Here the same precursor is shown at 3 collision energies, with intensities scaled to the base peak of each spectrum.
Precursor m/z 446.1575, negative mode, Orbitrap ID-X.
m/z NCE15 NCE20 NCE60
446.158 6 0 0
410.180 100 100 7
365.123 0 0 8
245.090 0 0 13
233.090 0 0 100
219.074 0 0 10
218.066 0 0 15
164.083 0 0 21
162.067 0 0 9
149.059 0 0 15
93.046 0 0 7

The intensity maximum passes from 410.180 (C22H22F2N5O-) at low energy to 233.090 (C13H11F2N2-) at high energy.
Question: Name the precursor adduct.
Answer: [M+Cl]-
Question: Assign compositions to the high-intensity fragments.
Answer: 410.180 C22H22F2N5O-, 245.090 C14H11F2N2-, 233.090 C13H11F2N2-, 219.074 C12H9F2N2-, 218.066 C12H8F2N2-, 164.083 C8H10N3O-
Question: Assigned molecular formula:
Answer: C22H23F2N5O
Question: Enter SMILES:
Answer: CN(C)C(=O)c1cccnc1N1CCC(c2ncc(-c3ccc(F)c(F)c3)[nH]2)CC1
